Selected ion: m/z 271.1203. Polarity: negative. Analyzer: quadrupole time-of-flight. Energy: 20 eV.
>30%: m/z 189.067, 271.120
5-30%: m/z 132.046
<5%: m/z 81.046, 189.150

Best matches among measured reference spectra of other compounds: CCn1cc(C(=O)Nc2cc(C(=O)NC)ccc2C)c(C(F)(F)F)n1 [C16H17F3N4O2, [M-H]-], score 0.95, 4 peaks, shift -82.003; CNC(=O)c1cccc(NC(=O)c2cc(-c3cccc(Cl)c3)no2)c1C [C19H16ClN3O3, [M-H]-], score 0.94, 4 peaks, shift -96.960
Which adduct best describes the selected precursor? [M-H]-
So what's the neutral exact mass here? 272.1273
Formula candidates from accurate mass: C14H16N4O2 (+0.9 ppm), C11H20ClF3N2 (+3.2 ppm), C9H17ClN8 (+4.1 ppm); 21 CHNOPSFCl formulas within 10 ppm
Predicted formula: C14H16N4O2
Parent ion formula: C14H15N4O2-
Interpreted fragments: 189.067 C10H9N2O2-, 132.046 C8H6NO-
Any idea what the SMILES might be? CNC(=O)c1ccc(C)c(NC(=O)c2ccnn2C)c1
